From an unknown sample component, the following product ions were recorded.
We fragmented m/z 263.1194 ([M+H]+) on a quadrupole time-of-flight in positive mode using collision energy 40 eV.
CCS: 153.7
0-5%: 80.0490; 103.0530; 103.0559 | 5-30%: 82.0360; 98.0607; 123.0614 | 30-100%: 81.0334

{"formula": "C14H15FN2O2", "smiles": "O=C(NCCc1ccccc1F)NCc1ccco1"}
